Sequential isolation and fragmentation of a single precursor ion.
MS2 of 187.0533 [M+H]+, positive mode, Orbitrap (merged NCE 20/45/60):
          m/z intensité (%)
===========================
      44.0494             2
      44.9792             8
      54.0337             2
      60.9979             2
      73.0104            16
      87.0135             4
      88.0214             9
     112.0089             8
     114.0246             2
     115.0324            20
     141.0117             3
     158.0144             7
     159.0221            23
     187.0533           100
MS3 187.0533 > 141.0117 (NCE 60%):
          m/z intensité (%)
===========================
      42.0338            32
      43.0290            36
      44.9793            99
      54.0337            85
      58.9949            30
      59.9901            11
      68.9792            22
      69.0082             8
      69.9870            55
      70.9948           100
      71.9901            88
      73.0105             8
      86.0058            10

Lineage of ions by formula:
C7H11N2O2S+ -(C2H6O)-> C5H5N2OS+
FORMULA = C7H10N2O2S
SMILES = CCNc1nc(C)c(C(=O)O)s1
